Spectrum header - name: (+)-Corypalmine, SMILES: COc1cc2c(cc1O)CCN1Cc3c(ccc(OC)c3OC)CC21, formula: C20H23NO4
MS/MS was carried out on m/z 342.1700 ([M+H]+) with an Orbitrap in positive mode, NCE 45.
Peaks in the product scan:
strong (>30%): 178.0864
medium (5-30%): 151.0754
weak (<5%): 119.0490 150.0674 163.0628 165.0912 176.0708
